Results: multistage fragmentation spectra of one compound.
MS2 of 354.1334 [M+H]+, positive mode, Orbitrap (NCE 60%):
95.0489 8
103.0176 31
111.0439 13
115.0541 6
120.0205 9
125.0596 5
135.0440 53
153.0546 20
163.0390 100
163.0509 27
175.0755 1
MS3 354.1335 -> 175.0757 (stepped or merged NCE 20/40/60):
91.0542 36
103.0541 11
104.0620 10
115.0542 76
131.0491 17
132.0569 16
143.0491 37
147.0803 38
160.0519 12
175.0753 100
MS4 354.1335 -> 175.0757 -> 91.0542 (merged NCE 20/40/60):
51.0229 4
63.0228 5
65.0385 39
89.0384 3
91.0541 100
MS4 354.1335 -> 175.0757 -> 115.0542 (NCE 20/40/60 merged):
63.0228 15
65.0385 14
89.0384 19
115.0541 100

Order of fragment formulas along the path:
C20H20NO5+ -(C9H9NO3)-> C11H11O2+ -(C4H4O2)-> C7H7+
C20H20NO5+ -(C9H9NO3)-> C11H11O2+ -(C2H4O2)-> C9H7+
FORMULA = C20H19NO5
SMILES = c1cc(C(=O)NCC#CCOc2ccccc2OC)ccc1C(=O)OC
